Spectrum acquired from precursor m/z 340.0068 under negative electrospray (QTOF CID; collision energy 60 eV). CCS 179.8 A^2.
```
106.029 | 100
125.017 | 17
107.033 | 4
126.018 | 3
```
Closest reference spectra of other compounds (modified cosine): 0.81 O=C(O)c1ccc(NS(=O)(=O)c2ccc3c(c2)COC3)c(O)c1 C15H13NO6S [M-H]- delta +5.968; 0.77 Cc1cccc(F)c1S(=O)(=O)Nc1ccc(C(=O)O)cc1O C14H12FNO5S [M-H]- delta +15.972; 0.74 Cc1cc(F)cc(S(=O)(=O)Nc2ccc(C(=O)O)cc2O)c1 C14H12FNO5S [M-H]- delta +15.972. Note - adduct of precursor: [M-H]-. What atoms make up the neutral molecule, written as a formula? C14H12ClNO5S. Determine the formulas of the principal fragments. 125.017 C7H6Cl-; 106.029 C6H4NO-. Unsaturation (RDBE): 9. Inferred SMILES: Cc1ccc(Cl)cc1S(=O)(=O)Nc1ccc(C(=O)O)cc1O.
